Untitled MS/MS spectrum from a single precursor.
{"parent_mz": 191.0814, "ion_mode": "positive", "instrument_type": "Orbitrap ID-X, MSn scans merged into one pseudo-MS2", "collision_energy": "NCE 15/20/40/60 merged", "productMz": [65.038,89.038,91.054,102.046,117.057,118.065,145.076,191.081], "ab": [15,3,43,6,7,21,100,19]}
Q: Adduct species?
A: [M+H]+
Q: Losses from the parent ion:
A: CH2O2 (formic acid (or H2O + CO)) to 145.076
Q: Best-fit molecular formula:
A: C10H10N2O2
Q: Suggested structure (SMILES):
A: Cn1nc(CC(=O)O)c2ccccc21
